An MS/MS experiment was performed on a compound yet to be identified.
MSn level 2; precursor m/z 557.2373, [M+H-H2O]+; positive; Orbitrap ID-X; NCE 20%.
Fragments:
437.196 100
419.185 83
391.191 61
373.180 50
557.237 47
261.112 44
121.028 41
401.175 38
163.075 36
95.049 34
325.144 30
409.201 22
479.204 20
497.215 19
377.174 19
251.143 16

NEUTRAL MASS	574.2414
PRECURSOR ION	C30H37O10+
FRAGMENTS	437.196 C26H29O6+, 419.185 C26H27O5+, 391.191 C25H27O4+
FORMULA	C30H38O11
NP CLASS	Terpenoids; Triterpenoids; Limonoids
SMILES	C1(=O)C(OC(C)=O)C2(C)C(c3ccoc3)CC(=O)C2C2(C)C(O)CC3C4(C)C(O)OCC3(C(O)CC4OC(C)=O)C12
NAME	Isochuanliansu
MAIN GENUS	Melia
